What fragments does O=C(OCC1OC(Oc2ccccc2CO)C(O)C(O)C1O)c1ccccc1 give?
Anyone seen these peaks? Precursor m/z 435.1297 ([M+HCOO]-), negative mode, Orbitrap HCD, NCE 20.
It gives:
123.0447 999 C7H7O2-
44.9978 397 CHO2-
121.0291 21 C7H5O2-
